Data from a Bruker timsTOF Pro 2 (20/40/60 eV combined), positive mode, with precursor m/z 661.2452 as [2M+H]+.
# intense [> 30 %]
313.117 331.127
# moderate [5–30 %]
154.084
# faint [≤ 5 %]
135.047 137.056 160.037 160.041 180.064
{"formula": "C15H17F3N2O3", "smiles": "O=C(O)c1cccc(CNC(=O)N2CCCC(C(F)(F)F)C2)c1"}
